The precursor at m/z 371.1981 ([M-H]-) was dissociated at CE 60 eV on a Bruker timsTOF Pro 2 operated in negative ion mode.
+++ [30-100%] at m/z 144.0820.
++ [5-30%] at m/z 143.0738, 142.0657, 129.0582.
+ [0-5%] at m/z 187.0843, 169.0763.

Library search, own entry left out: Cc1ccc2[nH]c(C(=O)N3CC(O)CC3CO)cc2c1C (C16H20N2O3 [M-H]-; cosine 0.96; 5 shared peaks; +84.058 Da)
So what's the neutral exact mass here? 372.2049
Neutral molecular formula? C21H28N2O4
Report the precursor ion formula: C21H27N2O4-
What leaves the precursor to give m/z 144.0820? C11H17NO4
Proposed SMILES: CCOC(=O)COC1CCC(NC(=O)c2cc3c(C)c(C)ccc3[nH]2)CC1
